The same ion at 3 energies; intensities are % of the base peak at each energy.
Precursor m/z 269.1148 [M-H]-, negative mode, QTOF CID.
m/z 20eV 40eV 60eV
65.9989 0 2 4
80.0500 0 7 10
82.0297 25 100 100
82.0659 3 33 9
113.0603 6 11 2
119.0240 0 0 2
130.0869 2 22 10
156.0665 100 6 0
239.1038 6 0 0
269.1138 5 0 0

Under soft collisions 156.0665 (C7H10NO3-) leads; under hard collisions 82.0297 (C4H4NO-) leads.
Annotate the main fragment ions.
156.0665 C7H10NO3-, 130.0869 C6H12NO2-, 113.0603 C6H9O2-, 82.0659 C5H8N-, 82.0297 C4H4NO-
Formula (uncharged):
C12H18N2O5
Molecular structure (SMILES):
CCCCC(NC(=O)c1c(CO)noc1C)C(=O)O
